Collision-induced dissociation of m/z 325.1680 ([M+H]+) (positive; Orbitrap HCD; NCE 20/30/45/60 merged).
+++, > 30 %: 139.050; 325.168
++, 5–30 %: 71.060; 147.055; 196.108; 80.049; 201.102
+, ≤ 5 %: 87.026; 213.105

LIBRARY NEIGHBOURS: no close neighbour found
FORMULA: C15H24N4O2S
FRAGMENTS: 147.055 C8H7N2O+, 139.050 C6H7N2O2+, 71.060 C3H7N2+
RDBE: 6
SMILES: COc1nn(C)cc1C(=O)N1CCCN(C2CCSC2)CC1
